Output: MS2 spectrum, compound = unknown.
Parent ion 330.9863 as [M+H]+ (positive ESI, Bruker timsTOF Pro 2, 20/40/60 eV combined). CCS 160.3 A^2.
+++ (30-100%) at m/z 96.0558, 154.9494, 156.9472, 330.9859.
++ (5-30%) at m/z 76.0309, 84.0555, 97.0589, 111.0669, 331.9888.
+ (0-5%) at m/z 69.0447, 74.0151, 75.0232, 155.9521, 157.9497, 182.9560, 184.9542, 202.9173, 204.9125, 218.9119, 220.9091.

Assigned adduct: [M+H]+. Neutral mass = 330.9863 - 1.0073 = 329.9790 Da.
The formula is C10H11BrN4O2S (+1.3 ppm, RDBE 7).
What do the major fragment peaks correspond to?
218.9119 C6H4BrO2S+, loss of C4H8N4
154.9494 C6H4Br+, loss of C4H8N4O2S
111.0669 C4H7N4+, loss of C6H5BrO2S
96.0558 C4H6N3+, loss of C6H6BrNO2S
84.0555 C3H6N3+, loss of C7H6BrNO2S
76.0309 C6H4+, loss of C4H8BrN4O2S
75.0232 C6H3+, loss of C4H9BrN4O2S
Possible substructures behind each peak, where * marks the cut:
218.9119 *S(=O)(=O)c1ccccc1Br
154.9494 *c1ccccc1Br
111.0669 *NCc1ncnn1C
96.0558 *Cc1ncnn1C
Candidate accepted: Cn1ncnc1CNS(=O)(=O)c1ccccc1Br, C10H11BrN4O2S.
